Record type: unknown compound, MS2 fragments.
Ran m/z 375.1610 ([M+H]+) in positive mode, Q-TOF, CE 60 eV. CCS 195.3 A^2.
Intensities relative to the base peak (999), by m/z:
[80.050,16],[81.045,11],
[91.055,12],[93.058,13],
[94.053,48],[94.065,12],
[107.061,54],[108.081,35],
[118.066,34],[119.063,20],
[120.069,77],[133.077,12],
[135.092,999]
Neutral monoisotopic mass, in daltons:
374.1525
What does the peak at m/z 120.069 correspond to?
C7H8N2+
Which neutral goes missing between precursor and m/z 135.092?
C9H12N4O2S
Chemical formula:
C17H22N6O2S
What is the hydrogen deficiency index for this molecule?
10
Structure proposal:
S(=O)(=O)(c1cnc2c(c1)c(C)nn2C)N(C)Cc1cn2c(n1)CCCC2
